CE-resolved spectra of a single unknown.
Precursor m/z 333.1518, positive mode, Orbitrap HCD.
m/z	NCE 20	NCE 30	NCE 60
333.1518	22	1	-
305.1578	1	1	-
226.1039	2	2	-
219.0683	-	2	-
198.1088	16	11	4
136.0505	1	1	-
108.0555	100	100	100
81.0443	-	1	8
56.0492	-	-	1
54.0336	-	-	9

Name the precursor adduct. [M+H]+
What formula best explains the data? C17H18F2N4O
Annotation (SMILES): O=C(C1NCc2[nH]ncc21)N1CCC(c2cccc(F)c2F)CC1
